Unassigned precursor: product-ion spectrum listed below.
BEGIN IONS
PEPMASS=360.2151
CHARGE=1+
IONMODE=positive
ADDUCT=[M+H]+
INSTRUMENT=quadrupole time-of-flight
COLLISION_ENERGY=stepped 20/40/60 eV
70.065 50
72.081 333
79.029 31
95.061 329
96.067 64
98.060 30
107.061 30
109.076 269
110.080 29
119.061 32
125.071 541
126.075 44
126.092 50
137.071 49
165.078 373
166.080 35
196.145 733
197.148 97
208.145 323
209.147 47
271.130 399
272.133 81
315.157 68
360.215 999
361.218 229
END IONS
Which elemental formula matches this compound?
C17H25N7O2
Write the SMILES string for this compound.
CCN1CCOC(CNc2ccc(C(=O)NC)nn2)C1c1cnn(C)c1
State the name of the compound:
6-({[(2S,3S)-4-ethyl-3-(1-methyl-1H-pyrazol-4-yl)morpholin-2-yl]methyl}amino)-N-methylpyridazine-3-carboxamide
